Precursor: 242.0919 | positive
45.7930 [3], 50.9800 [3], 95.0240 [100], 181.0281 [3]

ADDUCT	[M+H-CH3OH]+
CANDIDATE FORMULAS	C14H15N3O3 (-1.8 ppm), C14H18ClF2N (+4.6 ppm), C11H22ClF2NS (-7.7 ppm); 22 CHNOPSFCl formulas within 10 ppm
FORMULA	C14H15N3O3
SMILES	COC(=O)CCc1cccc(NC(=O)c2cc[nH]n2)c1
INSTRUMENT	Bruker timsTOF Pro 2
COLLISION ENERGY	60 eV
CCS	148.9
